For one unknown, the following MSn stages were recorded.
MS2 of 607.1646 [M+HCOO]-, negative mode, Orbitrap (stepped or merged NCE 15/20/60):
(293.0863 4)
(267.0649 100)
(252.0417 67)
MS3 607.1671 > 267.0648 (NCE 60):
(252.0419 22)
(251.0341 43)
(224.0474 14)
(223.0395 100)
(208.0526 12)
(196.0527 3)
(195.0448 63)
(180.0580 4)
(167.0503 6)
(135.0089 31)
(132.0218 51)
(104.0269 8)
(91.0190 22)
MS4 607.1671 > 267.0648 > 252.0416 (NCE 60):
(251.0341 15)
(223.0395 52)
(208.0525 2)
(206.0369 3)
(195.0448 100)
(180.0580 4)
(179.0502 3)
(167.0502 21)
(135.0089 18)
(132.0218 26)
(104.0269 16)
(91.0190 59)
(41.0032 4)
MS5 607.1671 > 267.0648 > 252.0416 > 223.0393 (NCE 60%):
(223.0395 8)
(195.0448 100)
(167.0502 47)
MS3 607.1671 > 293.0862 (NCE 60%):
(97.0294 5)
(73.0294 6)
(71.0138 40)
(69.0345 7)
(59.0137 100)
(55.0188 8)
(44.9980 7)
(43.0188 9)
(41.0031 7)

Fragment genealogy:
C28H31O15- -(C12H20O11)-> C16H11O4- -(CH3)-> C15H8O4- -(CHO)-> C14H7O3-
C28H31O15- -(C17H14O6)-> C11H17O9-
Formula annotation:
C27H30O13
Predicted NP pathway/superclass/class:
Shikimates and Phenylpropanoids / Isoflavonoids
Proposed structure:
COc1ccc(-c2coc3cc(OC4OC(CO)C(O)C(O)C4OC4OCC(O)(CO)C4O)ccc3c2=O)cc1
What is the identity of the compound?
Glycyroside
